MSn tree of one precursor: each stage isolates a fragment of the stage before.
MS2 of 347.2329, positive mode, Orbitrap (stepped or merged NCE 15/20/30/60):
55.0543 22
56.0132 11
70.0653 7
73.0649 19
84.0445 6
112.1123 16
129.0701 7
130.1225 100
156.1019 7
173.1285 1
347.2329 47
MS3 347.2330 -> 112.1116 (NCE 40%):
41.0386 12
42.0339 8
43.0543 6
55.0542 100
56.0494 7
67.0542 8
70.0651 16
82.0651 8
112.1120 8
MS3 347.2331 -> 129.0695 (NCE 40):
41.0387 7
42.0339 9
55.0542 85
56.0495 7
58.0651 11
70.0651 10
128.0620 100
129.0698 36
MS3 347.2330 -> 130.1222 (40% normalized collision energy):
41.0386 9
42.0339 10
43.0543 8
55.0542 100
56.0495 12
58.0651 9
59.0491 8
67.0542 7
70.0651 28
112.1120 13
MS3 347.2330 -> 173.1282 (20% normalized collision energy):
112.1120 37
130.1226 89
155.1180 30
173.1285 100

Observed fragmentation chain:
C20H31N2O3+ -(C13H17NO3)-> C7H14N+
C20H31N2O3+ -(C10H22N2O3)-> C10H9+
C20H31N2O3+ -(C13H15NO2)-> C7H16NO+
C20H31N2O3+ -(C12H14O)-> C8H17N2O2+
1. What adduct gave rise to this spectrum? [M+H]+
2. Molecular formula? C20H30N2O3
3. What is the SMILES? CC1CN(C(=O)NCC2(c3ccccc3)CCOCC2)CC(C)(C)O1
